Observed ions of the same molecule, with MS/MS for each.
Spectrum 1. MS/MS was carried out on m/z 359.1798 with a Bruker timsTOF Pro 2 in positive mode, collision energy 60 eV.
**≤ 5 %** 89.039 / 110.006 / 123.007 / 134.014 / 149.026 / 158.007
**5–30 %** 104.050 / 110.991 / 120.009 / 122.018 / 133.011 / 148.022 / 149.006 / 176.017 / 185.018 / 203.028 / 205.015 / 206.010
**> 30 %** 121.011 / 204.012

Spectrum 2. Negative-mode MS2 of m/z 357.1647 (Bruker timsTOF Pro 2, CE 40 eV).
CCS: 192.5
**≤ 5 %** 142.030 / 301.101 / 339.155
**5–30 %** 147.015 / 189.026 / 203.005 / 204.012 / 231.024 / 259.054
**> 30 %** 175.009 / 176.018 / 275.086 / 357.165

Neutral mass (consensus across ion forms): 358.1725 from 359.1798 as [M+H]+, 358.1720 from 357.1647 as [M-H]-
{"formula": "C20H26N2O2S", "fragments": "from the [M+H]+ precursor, 204.012 C10H6NO2S+, 176.017 C9H6NOS+, 148.022 C8H6NS+, 120.009 C6H2NO2+, 104.050 C7H6N+", "name": "N-cyclohexyl-N-(2-methylpropyl)-2-oxo-6-(thiophen-2-yl)-1,2-dihydropyridine-3-carboxamide", "smiles": "CC(C)CN(C(=O)c1ccc(-c2cccs2)[nH]c1=O)C1CCCCC1"}
